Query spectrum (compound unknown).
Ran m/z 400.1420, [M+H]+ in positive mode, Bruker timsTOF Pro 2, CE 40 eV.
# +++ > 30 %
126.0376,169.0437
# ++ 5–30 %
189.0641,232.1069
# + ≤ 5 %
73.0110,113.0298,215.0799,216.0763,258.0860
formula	C17H20F3N5OS
smiles	Cc1cnc(CCNC(=O)N2CCN(c3ccc(C(F)(F)F)cn3)CC2)s1
name	N-[2-(5-methyl-1,3-thiazol-2-yl)ethyl]-4-[5-(trifluoromethyl)pyridin-2-yl]piperazine-1-carboxamide
